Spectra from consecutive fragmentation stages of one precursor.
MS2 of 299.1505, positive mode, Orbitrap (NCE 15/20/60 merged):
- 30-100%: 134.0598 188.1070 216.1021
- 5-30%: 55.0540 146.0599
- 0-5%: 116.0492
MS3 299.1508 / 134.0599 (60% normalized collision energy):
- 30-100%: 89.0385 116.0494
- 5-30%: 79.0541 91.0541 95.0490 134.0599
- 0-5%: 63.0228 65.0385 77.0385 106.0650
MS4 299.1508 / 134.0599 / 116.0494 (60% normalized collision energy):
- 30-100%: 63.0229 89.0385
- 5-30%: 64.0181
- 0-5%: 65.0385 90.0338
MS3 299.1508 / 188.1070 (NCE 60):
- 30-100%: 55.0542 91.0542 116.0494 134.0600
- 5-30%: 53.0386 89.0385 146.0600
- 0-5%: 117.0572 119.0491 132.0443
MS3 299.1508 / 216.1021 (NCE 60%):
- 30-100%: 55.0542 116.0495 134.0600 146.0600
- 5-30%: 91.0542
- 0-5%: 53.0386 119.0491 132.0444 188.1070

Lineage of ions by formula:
C16H19N4O2+, minus C8H11N3O gives C8H8NO+, minus H2O gives C8H6N+
C16H19N4O2+, minus C4H5N3O gives C12H14NO+
C16H19N4O2+, minus C3H5N3 gives C13H14NO2+
Precursor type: [M+H]+
Formula: C16H18N4O2
Tentative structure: CC(C)C(C(=O)Nc1cn[nH]c1)N1Cc2ccccc2C1=O
